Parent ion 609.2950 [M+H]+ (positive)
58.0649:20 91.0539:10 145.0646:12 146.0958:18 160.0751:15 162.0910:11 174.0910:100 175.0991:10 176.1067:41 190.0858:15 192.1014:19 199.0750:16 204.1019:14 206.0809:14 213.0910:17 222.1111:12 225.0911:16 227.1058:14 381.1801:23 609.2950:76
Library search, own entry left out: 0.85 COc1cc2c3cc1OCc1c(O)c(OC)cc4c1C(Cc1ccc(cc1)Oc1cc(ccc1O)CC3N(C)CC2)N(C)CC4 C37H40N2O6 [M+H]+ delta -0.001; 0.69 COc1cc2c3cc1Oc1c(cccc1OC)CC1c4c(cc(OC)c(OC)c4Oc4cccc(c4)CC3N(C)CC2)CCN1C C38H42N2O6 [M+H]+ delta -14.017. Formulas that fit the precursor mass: C37H40N2O6 (-1.5 ppm), C24H48O17 (-2.3 ppm), C26H51ClF2N2O5S2 (-3.1 ppm), C27H49N2O9PS (-3.1 ppm), C20H49N8O7PS2 (-4.3 ppm); 259 CHNOPSFCl formulas within 5 ppm. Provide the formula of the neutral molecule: C37H40N2O6. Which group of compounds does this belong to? Lignans, neolignans and related compounds. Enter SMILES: COc1cc2c3cc1Oc1c(OC)c(OC)cc4c1C(Cc1ccc(O)c(c1)Oc1ccc(cc1)CC3N(C)CC2)N(C)CC4. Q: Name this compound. Berbamine. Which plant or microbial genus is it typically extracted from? Berberis. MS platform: Orbitrap ID-X. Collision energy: stepped or merged NCE 20/45/60.
